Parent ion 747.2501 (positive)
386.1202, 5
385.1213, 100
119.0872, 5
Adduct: [2M+Na]+
Neutral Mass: 362.1300
Formula: C18H22N2O4S
Fragments: 119.0872 C9H11+
Smiles: c1(C(=O)N(Cc2ccc(CC)cc2)C2CC2)coc(S(=O)(=O)NC)c1
Instrument: Bruker timsTOF Pro 2
Collision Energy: 60 eV
Ccs: 250.7
